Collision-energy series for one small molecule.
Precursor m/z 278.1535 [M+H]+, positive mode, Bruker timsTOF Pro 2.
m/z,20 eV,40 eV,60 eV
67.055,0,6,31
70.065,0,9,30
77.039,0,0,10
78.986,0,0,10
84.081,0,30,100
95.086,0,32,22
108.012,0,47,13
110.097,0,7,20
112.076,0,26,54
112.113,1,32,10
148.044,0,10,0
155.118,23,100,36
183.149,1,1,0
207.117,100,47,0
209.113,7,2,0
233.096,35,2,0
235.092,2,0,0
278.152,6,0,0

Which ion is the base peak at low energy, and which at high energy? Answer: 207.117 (C8H19N2O2S+) and 84.081 (C5H10N+), respectively.
FORMULA: C11H23N3O3S
SMILES: CCNC(=O)N1CCCCC1CCNS(C)(=O)=O
